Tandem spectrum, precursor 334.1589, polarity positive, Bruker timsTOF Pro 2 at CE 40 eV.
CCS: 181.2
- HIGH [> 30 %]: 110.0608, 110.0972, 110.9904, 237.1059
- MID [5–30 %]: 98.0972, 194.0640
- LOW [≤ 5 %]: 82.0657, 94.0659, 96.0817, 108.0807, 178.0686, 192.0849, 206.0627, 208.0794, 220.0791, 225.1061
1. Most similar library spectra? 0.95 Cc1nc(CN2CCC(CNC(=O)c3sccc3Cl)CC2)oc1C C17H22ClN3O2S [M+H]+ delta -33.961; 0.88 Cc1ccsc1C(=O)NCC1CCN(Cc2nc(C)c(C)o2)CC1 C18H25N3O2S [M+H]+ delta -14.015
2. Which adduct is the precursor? [M+H]+
3. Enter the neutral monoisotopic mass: 333.1511
4. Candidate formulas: C25H19N (-0.4 ppm), C8H25FN7O2PS (+1.2 ppm), C17H23N3O2S (+1.6 ppm), C12H18F3N7O (-2.6 ppm); 45 CHNOPSFCl formulas within 10 ppm
5. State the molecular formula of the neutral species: C17H23N3O2S
6. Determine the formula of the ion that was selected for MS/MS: C17H24N3O2S+
7. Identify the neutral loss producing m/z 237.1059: C5H7NO
8. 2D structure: Cc1nc(CN2CCC(CNC(=O)c3cccs3)CC2)oc1C
9. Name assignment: N-({1-[(4,5-dimethyl-1,3-oxazol-2-yl)methyl]piperidin-4-yl}methyl)thiophene-2-carboxamide
